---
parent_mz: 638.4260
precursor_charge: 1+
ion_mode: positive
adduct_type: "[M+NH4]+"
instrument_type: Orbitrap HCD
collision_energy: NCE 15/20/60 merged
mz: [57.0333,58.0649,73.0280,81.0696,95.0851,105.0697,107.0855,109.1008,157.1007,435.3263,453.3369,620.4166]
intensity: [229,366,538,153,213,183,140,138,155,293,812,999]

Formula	C35H56O9
Smiles	CC1CC2OC3(OC2C(C)(C)O)C1C1(C)CCC24CC25CCC(OC2OCC(O)C(O)C2O)C(C)(C)C5CCC4C1(C)C3O
Name	Cimigenol 3-O-beta-D-xylopyranoside
Reported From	Actaea racemosa, Actaea cimicifuga and 7 more
